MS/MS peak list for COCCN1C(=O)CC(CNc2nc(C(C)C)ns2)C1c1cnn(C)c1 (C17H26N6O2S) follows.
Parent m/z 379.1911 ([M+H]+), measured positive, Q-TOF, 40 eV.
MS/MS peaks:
strong (>30%): 95.061 121.077 133.077 149.072 154.087 156.060 192.114 204.114 224.140
medium (5-30%): 135.092 142.087 161.072 190.098 222.070
